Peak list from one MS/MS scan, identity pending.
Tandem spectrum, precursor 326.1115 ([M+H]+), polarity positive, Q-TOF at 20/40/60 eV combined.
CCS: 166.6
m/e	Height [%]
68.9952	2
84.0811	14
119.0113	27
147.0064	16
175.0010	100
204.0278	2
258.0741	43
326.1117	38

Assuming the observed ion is [M+H]+, M is 326.1115 - 1.0073 = 325.1042 Da.
60 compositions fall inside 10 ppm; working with C15H14F3N3O2 (+1.3 ppm; RDBE 9).
Interpretation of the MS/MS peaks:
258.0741 C12H11F3NO2+, loss of C3H4N2
175.0010 C7H2F3O2+, loss of C8H13N3
147.0064 C6H2F3O+, loss of C9H13N3O
119.0113 C5H2F3+, loss of C10H13N3O2
84.0811 C5H10N+, loss of C10H5F3N2O2; tetrahydropyridinium (piperidine type)
Everything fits O=C(c1cc(F)c(F)c(O)c1F)N1CCCC(n2cccn2)C1, a C15H14F3N3O2 molecule.
